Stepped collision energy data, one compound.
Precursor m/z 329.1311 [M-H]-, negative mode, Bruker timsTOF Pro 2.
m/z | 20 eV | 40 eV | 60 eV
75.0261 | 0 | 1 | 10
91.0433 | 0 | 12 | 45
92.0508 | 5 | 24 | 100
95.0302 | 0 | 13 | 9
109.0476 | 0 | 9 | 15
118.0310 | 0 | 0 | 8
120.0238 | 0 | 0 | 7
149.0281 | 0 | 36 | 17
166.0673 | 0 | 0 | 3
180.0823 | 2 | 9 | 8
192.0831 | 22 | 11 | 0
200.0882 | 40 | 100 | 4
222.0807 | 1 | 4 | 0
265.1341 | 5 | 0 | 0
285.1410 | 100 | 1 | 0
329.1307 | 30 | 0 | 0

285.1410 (C17H18FN2O-) dominates at low energy and 92.0508 (C6H6N-) at high energy.
Fragments: 285.1410 C17H18FN2O-, 192.0831 C11H11FNO-, 149.0281 C8H4FNO-, 109.0476 C7H6F-, 95.0302 C6H4F-, 92.0508 C6H6N-, 91.0433 C6H5N-
Formula: C18H19FN2O3
Name: 5-{[(2-fluorophenyl)methyl](propyl)carbamoyl}-6-methylpyridine-3-carboxylic acid
Smiles: CCCN(Cc1ccccc1F)C(=O)c1cc(C(=O)O)cnc1C
